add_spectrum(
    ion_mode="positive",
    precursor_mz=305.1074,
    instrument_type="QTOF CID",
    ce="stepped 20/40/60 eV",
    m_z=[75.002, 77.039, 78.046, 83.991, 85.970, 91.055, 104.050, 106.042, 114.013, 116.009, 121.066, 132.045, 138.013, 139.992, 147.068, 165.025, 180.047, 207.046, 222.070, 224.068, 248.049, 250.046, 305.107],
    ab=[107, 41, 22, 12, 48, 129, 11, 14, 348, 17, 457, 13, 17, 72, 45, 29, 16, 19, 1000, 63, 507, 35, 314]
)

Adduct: [M+H]+
Formula: C14H16N4O2S
Smiles: COc1cccc(Cc2nnc(NC(=O)NC3CC3)s2)c1
